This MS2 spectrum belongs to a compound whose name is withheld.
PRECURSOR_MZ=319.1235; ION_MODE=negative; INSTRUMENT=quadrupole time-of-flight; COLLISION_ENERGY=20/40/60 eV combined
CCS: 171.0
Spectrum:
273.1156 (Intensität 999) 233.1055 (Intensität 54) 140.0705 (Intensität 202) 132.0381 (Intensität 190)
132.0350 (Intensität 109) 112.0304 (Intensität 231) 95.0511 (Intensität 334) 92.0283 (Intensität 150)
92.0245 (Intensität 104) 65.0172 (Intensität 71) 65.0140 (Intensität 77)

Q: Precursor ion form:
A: [M+HCOO]-
Q: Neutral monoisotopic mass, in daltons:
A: 274.1241
Q: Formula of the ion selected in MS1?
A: C12H17F2N4O4-
Q: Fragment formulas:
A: 273.1156 C11H15F2N4O2-; 140.0705 C7H10NO2-; 132.0381 C4H4F2N3-; 112.0304 C4H3FN3-; 92.0245 C4H2N3-; 65.0140 C3HN2-
Q: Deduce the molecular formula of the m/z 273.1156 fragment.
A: C11H15F2N4O2-
Q: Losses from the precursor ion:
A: CH2O2 (formic acid from the adduct) to 273.1156
Q: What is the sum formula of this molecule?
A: C11H16F2N4O2
Q: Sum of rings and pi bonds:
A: 5
Q: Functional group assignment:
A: alcohol, urea, pyrazole
Q: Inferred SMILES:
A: OC1CCCC1CNC(=O)Nc1cnn(C(F)F)c1
